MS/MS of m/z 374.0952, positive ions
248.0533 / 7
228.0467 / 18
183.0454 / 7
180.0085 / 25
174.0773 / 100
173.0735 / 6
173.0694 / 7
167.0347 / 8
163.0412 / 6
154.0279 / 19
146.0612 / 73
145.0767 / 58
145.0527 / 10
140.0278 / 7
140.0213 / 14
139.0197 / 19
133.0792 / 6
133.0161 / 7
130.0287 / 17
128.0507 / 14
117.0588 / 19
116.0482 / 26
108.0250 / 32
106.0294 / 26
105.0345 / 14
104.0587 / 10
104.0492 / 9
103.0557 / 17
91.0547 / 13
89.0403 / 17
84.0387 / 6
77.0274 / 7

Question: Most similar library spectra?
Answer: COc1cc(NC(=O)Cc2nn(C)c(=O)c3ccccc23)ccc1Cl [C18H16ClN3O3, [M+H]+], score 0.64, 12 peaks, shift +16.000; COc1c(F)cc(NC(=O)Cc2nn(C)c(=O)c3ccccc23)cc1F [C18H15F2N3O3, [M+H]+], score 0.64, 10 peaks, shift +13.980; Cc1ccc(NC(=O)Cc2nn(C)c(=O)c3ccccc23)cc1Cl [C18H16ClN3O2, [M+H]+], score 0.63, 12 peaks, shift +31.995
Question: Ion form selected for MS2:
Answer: [M+H]+
Question: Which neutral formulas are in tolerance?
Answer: C14H25Cl2NO4S (-0.6 ppm), C18H13F2N3O4 (+1.4 ppm), C13H22ClFNO6P (+5.9 ppm); 132 CHNOPSFCl formulas within 10 ppm
Question: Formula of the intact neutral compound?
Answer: C18H13F2N3O4
Question: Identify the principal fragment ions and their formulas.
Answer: 154.0279 C10H4NO+, 130.0287 C8H4NO+, 116.0482 C8H6N+
Question: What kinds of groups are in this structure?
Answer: amide, benzene ring
Question: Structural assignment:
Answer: Cn1nc(CC(=O)Nc2ccc3c(c2)OC(F)(F)O3)c2ccccc2c1=O
Question: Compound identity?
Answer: N-(2,2-difluoro-1,3-dioxaindan-5-yl)-2-(3-methyl-4-oxo-3,4-dihydrophthalazin-1-yl)acetamide
Question: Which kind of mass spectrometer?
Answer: Bruker timsTOF Pro 2
Question: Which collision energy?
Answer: 60 eV
Question: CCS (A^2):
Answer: 188.3
